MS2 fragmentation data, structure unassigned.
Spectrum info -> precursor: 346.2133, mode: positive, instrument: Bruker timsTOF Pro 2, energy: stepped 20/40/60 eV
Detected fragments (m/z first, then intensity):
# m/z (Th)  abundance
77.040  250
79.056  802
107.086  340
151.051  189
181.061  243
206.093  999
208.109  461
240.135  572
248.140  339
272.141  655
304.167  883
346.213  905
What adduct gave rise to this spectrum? [M+H]+. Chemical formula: C19H27N3O3. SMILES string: COCCn1nc(C(=O)N(CC2CC3C=CC2C3)C(C)C)ccc1=O.
